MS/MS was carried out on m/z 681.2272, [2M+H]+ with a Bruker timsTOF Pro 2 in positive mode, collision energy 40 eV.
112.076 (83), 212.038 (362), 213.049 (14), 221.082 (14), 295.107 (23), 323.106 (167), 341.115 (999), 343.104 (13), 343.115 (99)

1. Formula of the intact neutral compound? C15H20N2O5S
2. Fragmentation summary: 341.115 C15H21N2O5S+; 323.106 C15H19N2O4S+; 212.038 C9H10NO3S+; 112.076 C6H10NO+
3. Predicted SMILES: Cc1ccc(C(=O)N2CCCC(C(=O)O)C2)cc1NS(C)(=O)=O
